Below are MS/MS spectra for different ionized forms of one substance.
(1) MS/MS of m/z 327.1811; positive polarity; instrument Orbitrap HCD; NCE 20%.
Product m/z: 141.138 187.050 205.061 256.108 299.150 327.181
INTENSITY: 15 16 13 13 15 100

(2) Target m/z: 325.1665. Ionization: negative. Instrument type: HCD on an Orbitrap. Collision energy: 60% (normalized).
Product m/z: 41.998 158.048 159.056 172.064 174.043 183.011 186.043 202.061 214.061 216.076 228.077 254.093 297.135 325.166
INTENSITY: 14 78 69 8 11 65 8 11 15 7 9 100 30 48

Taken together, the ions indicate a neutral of 326.1738 from 327.1811 as [M+H]+; 326.1738 from 325.1665 as [M-H]-.
1. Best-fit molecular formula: C18H22N4O2
2. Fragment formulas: from the [M+H]+ precursor, 299.150 C16H19N4O2+, 256.108 C14H14N3O2+, 187.050 C10H7N2O2+, 141.138 C8H17N2+
3. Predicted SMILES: Cc1ccc2c(=O)c(C(=O)N3CCC(N4CCCC4)C3)c[nH]c2n1
